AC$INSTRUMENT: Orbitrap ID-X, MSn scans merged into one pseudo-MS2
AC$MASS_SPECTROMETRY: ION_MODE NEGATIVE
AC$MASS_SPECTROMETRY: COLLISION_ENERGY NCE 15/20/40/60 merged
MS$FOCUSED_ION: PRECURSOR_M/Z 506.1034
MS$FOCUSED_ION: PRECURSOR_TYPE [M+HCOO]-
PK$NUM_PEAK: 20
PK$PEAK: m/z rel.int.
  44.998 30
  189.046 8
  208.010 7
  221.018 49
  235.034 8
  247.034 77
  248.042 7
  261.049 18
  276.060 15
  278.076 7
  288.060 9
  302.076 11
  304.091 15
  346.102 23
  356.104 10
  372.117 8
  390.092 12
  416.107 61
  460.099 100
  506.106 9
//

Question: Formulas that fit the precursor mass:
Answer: C14H24ClN3O12 (+0.8 ppm), C21H20FN3O6S (-1.1 ppm), C24H19N3O5S (+1.4 ppm), C21H17F6NO4 (-2.1 ppm), C12H28ClF3N5O2PS2 (-2.3 ppm); 160 CHNOPSFCl formulas within 5 ppm
Question: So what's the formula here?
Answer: C21H20FN3O6S
Question: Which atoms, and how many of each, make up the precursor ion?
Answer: C22H21FN3O8S-
Question: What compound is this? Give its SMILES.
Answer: Cc1oc(=O)oc1CN1CCN(c2cc3c(cc2F)c(=O)c(C(=O)O)c2n3C(C)S2)CC1
Question: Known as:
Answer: Prulifloxacin
